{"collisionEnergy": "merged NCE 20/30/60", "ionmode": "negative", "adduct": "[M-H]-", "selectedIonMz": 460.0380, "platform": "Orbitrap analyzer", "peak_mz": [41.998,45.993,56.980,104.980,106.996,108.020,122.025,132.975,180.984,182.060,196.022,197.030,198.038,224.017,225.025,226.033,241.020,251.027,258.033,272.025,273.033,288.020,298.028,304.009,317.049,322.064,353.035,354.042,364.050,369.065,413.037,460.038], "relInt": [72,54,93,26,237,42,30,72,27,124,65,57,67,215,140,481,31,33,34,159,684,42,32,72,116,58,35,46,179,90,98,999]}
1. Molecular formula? C18H15N5O6S2
2. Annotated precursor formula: C18H14N5O6S2-
3. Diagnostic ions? 41.998 = cyanate
4. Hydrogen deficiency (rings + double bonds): 14
5. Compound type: Benzenesulfonamides
6. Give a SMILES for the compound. COc1nccnc1NS(=O)(=O)c1ccc(NC(=O)C=Cc2ccc([N+](=O)[O-])s2)cc1
7. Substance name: Necrosulfonamide
